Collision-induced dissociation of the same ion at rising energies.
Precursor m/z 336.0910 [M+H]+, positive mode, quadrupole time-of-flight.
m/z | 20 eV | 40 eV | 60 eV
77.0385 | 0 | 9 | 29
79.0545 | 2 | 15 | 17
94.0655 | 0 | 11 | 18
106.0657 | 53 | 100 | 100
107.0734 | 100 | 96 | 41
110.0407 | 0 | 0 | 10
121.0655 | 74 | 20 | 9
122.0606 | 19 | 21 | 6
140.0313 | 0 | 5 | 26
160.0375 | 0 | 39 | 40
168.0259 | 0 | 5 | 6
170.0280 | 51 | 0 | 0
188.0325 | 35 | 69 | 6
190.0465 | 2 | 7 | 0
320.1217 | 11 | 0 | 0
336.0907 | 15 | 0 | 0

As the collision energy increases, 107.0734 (C7H9N+) gives way to 106.0657 (C7H8N+) as the dominant ion.
- Propose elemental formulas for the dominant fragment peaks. 170.0280 C7H8NO2S+, 121.0655 C8H9O+, 107.0734 C7H9N+, 106.0657 C7H8N+, 94.0655 C6H8N+, 79.0545 C6H7+, 77.0385 C6H5+
- Provide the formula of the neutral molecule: C16H17NO5S
- SMILES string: COc1ccc(CC(=O)O)cc1S(=O)(=O)Nc1ccc(C)cc1
